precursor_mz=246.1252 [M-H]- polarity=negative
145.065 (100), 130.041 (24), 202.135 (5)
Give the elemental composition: C13H17N3O2. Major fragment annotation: 202.135 C12H16N3-, 130.041 C7H4N3-. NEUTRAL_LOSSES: CO2 (carbon dioxide) to 202.135. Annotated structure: Cc1cc(C(=O)O)c2c(C)nn(C(C)(C)C)c2n1. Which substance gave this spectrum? 1-tert-butyl-3,6-dimethyl-1H-pyrazolo[3,4-b]pyridine-4-carboxylic acid. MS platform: Bruker timsTOF Pro 2. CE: 40 eV. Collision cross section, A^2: 164.9.
